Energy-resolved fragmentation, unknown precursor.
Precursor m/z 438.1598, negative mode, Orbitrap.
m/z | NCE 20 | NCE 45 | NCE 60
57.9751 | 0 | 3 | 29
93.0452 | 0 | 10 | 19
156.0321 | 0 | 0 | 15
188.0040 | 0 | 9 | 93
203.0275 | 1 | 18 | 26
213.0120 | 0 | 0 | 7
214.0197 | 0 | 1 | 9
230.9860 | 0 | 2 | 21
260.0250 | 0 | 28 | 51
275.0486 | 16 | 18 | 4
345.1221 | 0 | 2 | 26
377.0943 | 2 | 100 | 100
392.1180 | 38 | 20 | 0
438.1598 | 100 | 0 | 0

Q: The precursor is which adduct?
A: [M-H]-
Q: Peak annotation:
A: 392.1180 C20H18N5O2S-; 275.0486 C13H11N2O3S-; 203.0275 C10H7N2OS-; 93.0452 C5H5N2-; 57.9751 CNS-
Q: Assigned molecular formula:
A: C22H25N5O3S
Q: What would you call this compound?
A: ETHYL 5-METHOXY-3-{[4-(PYRIDIN-2-YL)PIPERAZINE-1-CARBOTHIOYL]AMINO}-1H-INDOLE-2-CARBOXYLATE
Q: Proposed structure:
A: CCOC(=O)c1[nH]c2ccc(OC)cc2c1NC(=S)N1CCN(c2ccccn2)CC1
